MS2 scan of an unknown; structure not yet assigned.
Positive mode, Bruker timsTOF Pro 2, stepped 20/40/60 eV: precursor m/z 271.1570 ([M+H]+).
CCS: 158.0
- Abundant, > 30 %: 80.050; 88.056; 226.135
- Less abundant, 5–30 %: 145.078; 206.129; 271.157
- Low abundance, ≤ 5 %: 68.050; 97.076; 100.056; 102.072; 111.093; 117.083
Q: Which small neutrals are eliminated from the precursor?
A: CH3NO (formamide (or NH3 + CO)) to 226.135
Q: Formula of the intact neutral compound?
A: C12H19FN4O2
Q: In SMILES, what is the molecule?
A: C1C(F)CC(C(N)=O)N1CC(=O)N(CC)CCC#N
